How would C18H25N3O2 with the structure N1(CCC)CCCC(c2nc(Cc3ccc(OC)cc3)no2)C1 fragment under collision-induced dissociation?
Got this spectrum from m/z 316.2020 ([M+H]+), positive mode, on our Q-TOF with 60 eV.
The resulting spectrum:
<peaks>
77.0396 / 184 <C6H5+>
78.0473 / 169 <C6H6+>
91.0552 / 192 <C7H7+>
106.0423 / 50
121.0656 / 999 <C8H9O+>
</peaks>
CCS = 182.4
